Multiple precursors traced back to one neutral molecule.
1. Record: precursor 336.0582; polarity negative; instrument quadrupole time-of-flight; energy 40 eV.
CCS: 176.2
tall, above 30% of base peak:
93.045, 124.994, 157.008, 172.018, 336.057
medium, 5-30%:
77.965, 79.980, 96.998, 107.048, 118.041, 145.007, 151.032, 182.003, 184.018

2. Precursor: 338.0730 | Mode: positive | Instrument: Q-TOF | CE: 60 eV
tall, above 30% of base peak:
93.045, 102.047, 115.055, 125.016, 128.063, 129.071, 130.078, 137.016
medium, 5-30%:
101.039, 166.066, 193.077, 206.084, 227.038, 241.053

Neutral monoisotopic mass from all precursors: 337.0655 from 336.0582 as [M-H]-; 337.0657 from 338.0730 as [M+H]+.
formula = C15H16ClN3O2S
fragments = from the [M+H]+ precursor, 130.078 C10H10+; 129.071 C10H9+; 128.063 C10H8+; 125.016 C5H5N2S+; 115.055 C9H7+
smiles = Clc1ccc(C2(CNc3ncccc3S(N)(=O)=O)CC2)cc1
